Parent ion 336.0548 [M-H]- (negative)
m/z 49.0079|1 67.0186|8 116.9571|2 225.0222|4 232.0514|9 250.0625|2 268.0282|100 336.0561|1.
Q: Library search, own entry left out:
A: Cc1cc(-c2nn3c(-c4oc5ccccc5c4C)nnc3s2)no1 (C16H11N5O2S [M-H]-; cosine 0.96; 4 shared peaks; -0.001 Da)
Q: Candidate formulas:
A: C13H9F2N5O4 (-0.5 ppm), C18H12ClN3O2 (+0.8 ppm), C10H22Cl2FN3S2 (+1.3 ppm), C10H18F3NO4S2 (-2.5 ppm), C16H17ClNO3P (-4.1 ppm); 48 CHNOPSFCl formulas within 5 ppm
Q: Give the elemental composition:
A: C18H12ClN3O2
Q: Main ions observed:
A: 268.0282 C14H7ClN3O-, 232.0514 C14H6N3O-, 225.0222 C13H6ClN2-, 67.0186 C4H3O-
Q: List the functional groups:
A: amide, benzene ring, furan, imidazole, aryl chloride
Q: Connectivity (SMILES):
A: O=C(Nc1ccc(Cl)c(-c2nc3ccccc3[nH]2)c1)c1ccco1
Q: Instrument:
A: Orbitrap ID-X
Q: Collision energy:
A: NCE 45
